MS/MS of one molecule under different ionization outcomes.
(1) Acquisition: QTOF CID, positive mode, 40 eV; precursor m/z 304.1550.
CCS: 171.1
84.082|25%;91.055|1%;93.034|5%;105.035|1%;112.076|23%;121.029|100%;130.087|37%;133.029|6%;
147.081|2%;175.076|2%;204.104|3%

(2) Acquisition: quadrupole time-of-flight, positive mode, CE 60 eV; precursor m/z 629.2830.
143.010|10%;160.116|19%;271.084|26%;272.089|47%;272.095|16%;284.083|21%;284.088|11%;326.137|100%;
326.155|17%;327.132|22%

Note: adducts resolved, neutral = 303.1477 from 304.1550 as [M+H]+; 303.1469 from 629.2830 as [2M+Na]+.
Neutral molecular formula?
C17H21NO4
Top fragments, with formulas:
from the [2M+Na]+ precursor, 326.137 C17H21NNaO4+, 284.088 C14H15NNaO4+, 272.089 C13H15NNaO4+, 143.010 C7H4NaO2+
SMILES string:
CC1(C(=O)O)CCN(C(=O)c2ccccc2OCC2CC2)C1
